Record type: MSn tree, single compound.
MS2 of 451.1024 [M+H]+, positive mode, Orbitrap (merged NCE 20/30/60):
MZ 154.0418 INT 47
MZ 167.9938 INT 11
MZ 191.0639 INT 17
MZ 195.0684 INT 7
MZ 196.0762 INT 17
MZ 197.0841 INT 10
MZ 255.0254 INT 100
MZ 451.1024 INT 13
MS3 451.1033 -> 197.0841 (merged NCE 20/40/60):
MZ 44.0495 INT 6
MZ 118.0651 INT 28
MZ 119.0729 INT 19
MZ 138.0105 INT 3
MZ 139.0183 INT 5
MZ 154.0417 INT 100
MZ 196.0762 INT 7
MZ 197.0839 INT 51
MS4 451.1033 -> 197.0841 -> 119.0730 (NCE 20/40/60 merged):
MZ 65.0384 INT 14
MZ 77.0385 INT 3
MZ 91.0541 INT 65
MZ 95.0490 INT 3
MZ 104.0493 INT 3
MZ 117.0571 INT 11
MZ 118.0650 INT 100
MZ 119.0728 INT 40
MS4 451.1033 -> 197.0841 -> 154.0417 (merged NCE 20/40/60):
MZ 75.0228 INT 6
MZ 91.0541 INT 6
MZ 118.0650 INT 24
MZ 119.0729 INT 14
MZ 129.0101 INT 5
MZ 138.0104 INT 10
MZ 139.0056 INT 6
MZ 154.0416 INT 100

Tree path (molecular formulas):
C20H24ClN4O2S2+ -(C10H10N2O2S2)-> C10H14ClN2+ -(C2H5ClN)-> C8H9N+
C20H24ClN4O2S2+ -(C10H10N2O2S2)-> C10H14ClN2+ -(C2H5N)-> C8H9ClN+
- Deduce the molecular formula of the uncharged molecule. C20H23ClN4O2S2
- Chemical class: Diazinanes / Piperazines
- What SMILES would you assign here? Cc1cc(-c2c(C)sc(C)c2S(=O)(=O)N2CCN(c3cccc(Cl)c3)CC2)n[nH]1
- Record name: 1-(3-CHLOROPHENYL)-4-{[2,5-DIMETHYL-4-(3-METHYL-1H-PYRAZOL-5-YL)THIOPHEN-3-YL]SULFONYL}PIPERAZINE
